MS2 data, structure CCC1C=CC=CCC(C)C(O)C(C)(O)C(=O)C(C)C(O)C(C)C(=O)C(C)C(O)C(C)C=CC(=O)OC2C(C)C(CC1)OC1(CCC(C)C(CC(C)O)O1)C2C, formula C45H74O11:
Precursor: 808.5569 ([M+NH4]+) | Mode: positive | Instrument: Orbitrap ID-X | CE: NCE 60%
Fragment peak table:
m/z 121.1010 I 37 | m/z 119.0854 I 47 | m/z 109.1010 I 52 | m/z 107.0853 I 82 | m/z 105.0697 I 42 |
m/z 95.0853 I 100 | m/z 93.0697 I 69 | m/z 91.0540 I 51 | m/z 81.0696 I 62 | m/z 69.0697 I 53 |
m/z 67.0540 I 66
